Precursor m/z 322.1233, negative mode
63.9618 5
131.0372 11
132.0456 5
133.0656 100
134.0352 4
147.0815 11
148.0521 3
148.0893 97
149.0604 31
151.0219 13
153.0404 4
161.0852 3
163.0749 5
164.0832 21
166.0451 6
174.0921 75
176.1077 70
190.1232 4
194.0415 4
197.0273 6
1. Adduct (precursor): [M-H]-
2. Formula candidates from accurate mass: C15H21N3O3S (+0.7 ppm), C12H22FN3O4S (-2.9 ppm), C17H19F2NO3 (-8.4 ppm), C11H23ClN5O2P (+8.6 ppm); 42 CHNOPSFCl formulas within 10 ppm
3. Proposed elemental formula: C15H21N3O3S
4. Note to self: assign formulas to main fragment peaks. 147.0815 C10H11O-; 63.9618 O2S-
5. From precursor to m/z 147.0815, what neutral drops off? C5H9N3O2S
6. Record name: 4-methoxy-2-methyl-N-(3-methyl-1H-pyrazol-4-yl)-5-(propan-2-yl)benzene-1-sulfonamide
7. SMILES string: CC(C)c1cc(S(=O)(=O)Nc2c[nH]nc2C)c(C)cc1OC
8. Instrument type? Bruker timsTOF Pro 2
9. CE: 60 eV
10. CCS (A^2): 178.5
